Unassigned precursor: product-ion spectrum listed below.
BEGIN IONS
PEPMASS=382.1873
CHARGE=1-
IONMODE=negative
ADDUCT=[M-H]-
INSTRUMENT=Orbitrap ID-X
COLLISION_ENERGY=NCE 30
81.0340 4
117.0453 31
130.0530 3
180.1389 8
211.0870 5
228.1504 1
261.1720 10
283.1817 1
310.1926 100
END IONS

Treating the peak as [M-H]- leaves a neutral of 382.1873 + 1.0073 = 383.1946 Da.
Against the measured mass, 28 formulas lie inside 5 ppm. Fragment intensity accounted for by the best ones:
C20H25N5O3 -3.0 ppm, 100%
C11H27FN9O3P -3.3 ppm, 81%
C12H27ClFN9O2 -3.8 ppm, 81%
Most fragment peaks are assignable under C20H25N5O3, so it is kept (-3.0 ppm, RDBE 11).
Fragment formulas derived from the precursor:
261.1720 C14H21N4O-, loss of C6H3NO2
180.1389 C11H18NO-, loss of C9H6N4O2
117.0453 C7H5N2-, loss of C13H19N3O3
81.0340 C5H5O-, loss of C15H19N5O2
Pieces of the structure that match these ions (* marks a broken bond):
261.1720 *n1cc(CC(C(=O)N2CCCC(C)C2)C2CC2)nn1
180.1389 *C(C(=O)N1CCCC(C)C1)C1CC1
81.0340 *C(=O)C(*)C1CC1
Output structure CC1CCCN(C(=O)C(Cc2cn(-c3cncc(C(=O)O)c3)nn2)C2CC2)C1, formula C20H25N5O3.
